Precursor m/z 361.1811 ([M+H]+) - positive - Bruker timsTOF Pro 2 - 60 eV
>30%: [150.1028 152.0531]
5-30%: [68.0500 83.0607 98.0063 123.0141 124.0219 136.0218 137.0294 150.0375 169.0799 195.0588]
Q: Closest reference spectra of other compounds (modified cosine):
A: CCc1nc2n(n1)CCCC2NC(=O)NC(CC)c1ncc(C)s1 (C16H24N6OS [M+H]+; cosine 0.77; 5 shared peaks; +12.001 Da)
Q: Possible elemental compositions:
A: C12H28N2O10 (-1.6 ppm), C17H24N6OS (+1.6 ppm), C15H26FN4O3P (+3.2 ppm), C18H25N4O2P (+6.4 ppm), C17H29FN2OS2 (+9.1 ppm); 63 CHNOPSFCl formulas within 10 ppm
Q: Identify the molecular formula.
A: C17H24N6OS
Q: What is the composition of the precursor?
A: C17H25N6OS+
Q: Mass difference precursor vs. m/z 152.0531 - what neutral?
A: C9H15N5O
Q: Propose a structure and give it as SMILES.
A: CCc1nc2n(n1)CCCC2NC(=O)N1CCC(c2nccs2)CC1
Q: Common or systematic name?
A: N-{2-ethyl-5H,6H,7H,8H-[1,2,4]triazolo[1,5-a]pyridin-8-yl}-4-(1,3-thiazol-2-yl)piperidine-1-carboxamide
